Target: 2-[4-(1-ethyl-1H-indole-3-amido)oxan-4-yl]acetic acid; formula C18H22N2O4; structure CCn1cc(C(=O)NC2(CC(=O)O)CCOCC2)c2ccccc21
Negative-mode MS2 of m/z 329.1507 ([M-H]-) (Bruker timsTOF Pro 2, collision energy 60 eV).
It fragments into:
111.044 | 7.6 C6H7O2-
116.050 | 100.0 C8H6N-
130.063 | 13.6 C6H10O3-
142.065 | 7.8 C10H8N-
144.083 | 18.0 C10H10N-
159.056 | 16.1 C9H7N2O-
CCS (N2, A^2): 186.3
